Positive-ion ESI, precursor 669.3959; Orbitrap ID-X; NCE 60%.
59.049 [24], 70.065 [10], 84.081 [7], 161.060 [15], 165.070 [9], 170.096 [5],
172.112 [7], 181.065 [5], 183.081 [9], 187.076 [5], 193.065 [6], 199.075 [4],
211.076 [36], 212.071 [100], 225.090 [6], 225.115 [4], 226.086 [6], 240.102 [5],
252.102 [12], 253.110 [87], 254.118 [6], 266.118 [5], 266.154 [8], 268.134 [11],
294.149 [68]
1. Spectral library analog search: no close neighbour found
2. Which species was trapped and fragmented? [M+NH4]+
3. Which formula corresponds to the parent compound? C34H53NO11
4. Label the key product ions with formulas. 294.149 C19H20NO2+, 253.110 C16H15NO2+, 212.071 C13H10NO2+
5. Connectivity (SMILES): C1c2ccc(O)c3c2C24CCN(CC=C)C1C2(O)CCC(OCCOCCOCCOCCOCCOCCOCCOC)C4O3
6. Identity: Naloxegol
